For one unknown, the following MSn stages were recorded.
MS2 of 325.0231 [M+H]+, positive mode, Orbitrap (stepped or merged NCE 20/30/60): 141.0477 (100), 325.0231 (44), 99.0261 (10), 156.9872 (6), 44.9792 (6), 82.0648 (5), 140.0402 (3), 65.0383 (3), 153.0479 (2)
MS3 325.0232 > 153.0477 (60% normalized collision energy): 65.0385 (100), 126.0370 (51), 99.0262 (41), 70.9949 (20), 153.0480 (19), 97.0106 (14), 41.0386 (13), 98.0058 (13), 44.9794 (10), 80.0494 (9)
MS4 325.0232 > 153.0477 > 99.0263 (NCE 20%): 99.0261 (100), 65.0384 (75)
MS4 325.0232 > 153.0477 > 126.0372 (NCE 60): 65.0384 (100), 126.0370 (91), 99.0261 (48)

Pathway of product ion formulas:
C14H14ClN2OS2+ -(C7H5ClOS)-> C7H9N2S+ -(C2H2N2)-> C5H7S+
C14H14ClN2OS2+ -(C7H5ClOS)-> C7H9N2S+ -(CHN)-> C6H8NS+
Q: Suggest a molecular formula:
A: C14H13ClN2OS2
Q: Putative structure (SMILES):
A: O=C(CSc1ccc(Cl)cc1)Nc1nc2c(s1)CCC2
